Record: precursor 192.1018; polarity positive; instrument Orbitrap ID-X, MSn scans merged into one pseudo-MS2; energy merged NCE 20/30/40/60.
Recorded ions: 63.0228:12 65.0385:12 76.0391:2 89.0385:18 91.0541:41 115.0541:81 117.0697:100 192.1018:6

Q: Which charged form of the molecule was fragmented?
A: [M+H]+
Q: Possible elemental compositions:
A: C11H13NO2 (-0.6 ppm), C6H14ClN5 (+3.9 ppm)
Q: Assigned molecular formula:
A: C11H13NO2
Q: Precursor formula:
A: C11H14NO2+
Q: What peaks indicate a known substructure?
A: 91.0541 = benzyl/tropylium
Q: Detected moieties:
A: carboxylic acid; secondary amine; benzene ring
Q: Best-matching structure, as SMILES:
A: c12ccccc1CC(NCC(=O)O)C2
